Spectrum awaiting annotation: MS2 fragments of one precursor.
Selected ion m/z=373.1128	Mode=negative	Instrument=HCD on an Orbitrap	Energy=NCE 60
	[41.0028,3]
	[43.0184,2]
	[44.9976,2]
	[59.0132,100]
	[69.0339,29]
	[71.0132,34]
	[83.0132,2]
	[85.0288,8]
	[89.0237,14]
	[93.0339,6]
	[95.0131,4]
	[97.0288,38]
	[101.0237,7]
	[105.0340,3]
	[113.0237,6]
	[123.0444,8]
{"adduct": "[M-H]-", "formula": "C16H22O10", "groups": "lactone, alcohol, glycoside", "smiles": "C1(O)C(OC2OC=C3C(=O)OC(O)CC3C2C=C)OC(CO)C(O)C1O", "name": "Secologanic acid"}
